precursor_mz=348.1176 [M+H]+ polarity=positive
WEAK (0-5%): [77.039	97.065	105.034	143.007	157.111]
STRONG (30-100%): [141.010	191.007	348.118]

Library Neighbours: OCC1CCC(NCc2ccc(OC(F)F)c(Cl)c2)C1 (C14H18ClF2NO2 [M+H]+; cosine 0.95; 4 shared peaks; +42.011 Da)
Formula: C16H20ClF2NO3
Fragments: 191.007 C8H6ClF2O+, 141.010 C7H6ClO+
Smiles: FC(F)Oc1ccc(CN2CCOC3(CCOCC3)C2)cc1Cl
Name: 4-{[3-chloro-4-(difluoromethoxy)phenyl]methyl}-1,9-dioxa-4-azaspiro[5.5]undecane
Instrument: Bruker timsTOF Pro 2
Collision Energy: 20/40/60 eV combined
Ccs: 180.3
